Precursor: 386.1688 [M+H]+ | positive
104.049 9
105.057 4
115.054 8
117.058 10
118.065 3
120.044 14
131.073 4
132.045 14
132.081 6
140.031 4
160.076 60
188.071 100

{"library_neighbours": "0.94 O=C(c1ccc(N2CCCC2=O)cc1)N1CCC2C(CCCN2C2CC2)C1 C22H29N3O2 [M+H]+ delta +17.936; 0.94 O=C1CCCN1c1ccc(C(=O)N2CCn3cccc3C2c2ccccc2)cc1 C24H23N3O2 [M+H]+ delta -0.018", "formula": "C21H21F2N3O2", "smiles": "C1(NC(=O)c2ccc(N3CCCC3=O)cc2)CCN(c2c(F)cccc2F)C1", "instrument": "Bruker timsTOF Pro 2", "collision_energy": "60 eV", "ccs": "195.4"}
